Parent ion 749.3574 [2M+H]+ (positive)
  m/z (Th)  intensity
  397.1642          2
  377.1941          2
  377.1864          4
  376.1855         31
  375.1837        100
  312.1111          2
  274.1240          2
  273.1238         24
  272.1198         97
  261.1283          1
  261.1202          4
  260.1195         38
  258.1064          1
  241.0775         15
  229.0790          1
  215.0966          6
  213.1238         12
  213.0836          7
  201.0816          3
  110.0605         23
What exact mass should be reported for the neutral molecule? 374.1754. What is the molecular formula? C19H23FN4O3. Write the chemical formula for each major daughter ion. 272.1198 C15H15FN3O+; 260.1195 C14H15FN3O+; 241.0775 C14H10FN2O+; 215.0966 C13H12FN2+; 213.1238 C10H17N2O3+; 110.0605 C6H8NO+. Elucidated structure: C(=O)(NCC1CC(=O)N(C)C1c1cnn(-c2ccc(F)cc2)c1)C(C)OC. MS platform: Bruker timsTOF Pro 2. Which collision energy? stepped 20/40/60 eV. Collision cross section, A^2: 293.2.
